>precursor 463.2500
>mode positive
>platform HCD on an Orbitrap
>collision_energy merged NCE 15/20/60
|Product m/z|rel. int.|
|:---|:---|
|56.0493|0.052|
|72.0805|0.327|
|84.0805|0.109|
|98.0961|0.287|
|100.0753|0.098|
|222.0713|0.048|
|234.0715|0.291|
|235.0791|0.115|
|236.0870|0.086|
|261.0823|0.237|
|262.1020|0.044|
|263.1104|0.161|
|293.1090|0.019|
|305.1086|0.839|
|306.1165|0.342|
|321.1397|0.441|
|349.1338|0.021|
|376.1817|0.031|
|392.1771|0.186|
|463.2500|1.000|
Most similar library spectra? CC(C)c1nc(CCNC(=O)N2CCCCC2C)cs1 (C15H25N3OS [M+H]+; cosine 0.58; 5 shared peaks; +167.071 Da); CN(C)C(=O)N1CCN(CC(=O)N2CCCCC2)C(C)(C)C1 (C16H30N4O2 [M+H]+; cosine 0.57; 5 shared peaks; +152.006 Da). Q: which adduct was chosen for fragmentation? [M+H]+. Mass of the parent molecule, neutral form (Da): 462.2431. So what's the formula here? C27H31FN4O2. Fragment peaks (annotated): 392.1771 C23H23FN3O2+, 321.1397 C20H18FN2O+, 306.1165 C19H15FN2O+, 305.1086 C19H14FN2O+, 261.0823 C17H10FN2+, 234.0715 C16H9FN+, 98.0961 C6H12N+, 72.0805 C4H10N+. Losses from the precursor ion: C4H9N (pyrrolidine) to 392.1771. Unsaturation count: 14. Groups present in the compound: amide; tertiary amine; benzene ring; pyridine; morpholine; pyrrolidine; aryl fluoride. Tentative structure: c1(C(=O)NCCN2CCCC2)cc(-c2ccc(CN3CCOCC3)cc2)nc2ccc(F)cc12.
